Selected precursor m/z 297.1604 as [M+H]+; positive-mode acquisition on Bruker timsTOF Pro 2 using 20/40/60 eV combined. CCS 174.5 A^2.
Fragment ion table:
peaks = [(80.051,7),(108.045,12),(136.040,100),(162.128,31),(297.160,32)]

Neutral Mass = 296.1525
Fragments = 162.128 C11H16N+; 136.040 C7H6NO2+; 108.045 C6H6NO+
Formula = C18H20N2O2
Rdbe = 10
Smiles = C1CC(c2ccccc2)CCN1C(=O)c1ccc(C)[nH]c1=O
Name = 6-methyl-3-(4-phenylpiperidine-1-carbonyl)-1,2-dihydropyridin-2-one
